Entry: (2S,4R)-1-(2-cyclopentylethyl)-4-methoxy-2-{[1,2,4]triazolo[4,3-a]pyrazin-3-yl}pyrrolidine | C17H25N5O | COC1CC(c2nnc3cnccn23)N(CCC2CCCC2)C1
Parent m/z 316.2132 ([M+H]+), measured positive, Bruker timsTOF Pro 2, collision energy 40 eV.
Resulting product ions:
m=82.0662;h=0.16 = C5H8N+, m=114.0923;h=0.54 = C6H12NO+, m=164.1445;h=0.70 = C11H18N+, m=196.1704;h=1.00 = C12H22NO+
